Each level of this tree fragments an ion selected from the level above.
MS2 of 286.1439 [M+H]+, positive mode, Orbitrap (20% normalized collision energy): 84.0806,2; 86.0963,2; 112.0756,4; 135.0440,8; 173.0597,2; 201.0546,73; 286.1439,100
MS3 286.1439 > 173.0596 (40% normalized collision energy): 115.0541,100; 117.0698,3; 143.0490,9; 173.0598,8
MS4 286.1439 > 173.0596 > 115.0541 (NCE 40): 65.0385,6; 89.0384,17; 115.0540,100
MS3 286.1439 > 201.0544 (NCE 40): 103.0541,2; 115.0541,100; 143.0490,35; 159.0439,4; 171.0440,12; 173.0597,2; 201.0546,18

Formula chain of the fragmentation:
C17H20NO3+ -(C6H11NO)-> C11H9O2+ -(C2H2O2)-> C9H7+
C17H20NO3+ -(C5H11N)-> C12H9O3+
1. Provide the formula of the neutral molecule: C17H19NO3
2. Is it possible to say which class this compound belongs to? Alkaloids and derivatives
3. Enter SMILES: O=C(C=CC=Cc1ccc2c(c1)OCO2)N1CCCCC1
4. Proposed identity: piperine
5. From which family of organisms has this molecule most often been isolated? Piperaceae
